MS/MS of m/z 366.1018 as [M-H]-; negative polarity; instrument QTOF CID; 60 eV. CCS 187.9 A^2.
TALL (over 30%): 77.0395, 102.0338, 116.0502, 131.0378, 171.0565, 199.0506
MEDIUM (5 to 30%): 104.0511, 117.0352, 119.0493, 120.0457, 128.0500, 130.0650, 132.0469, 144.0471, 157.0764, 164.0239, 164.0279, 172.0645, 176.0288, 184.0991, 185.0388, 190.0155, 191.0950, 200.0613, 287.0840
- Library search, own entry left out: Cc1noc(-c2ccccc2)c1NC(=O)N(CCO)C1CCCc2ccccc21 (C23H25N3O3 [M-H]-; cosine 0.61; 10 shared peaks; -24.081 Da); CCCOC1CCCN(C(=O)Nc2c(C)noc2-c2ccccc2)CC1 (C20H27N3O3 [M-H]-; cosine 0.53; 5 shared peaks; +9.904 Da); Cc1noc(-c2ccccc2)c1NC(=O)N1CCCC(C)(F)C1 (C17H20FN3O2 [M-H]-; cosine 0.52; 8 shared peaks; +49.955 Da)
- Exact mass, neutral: 367.1088
- Formulas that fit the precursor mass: C20H18ClN3O2 (+0.9 ppm), C9H24F2N5O2PS2 (+3.7 ppm), C9H17F4N5O6 (-6.6 ppm), C13H23ClN3O5P (+7.3 ppm), C23H14FN3O (-8.2 ppm); 107 CHNOPSFCl formulas within 10 ppm
- Best-fit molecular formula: C20H18ClN3O2
- Detected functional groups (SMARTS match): urea, benzene ring, aryl chloride
- Predicted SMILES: Cc1noc(-c2ccccc2)c1NC(=O)N1CCc2c(Cl)cccc2C1
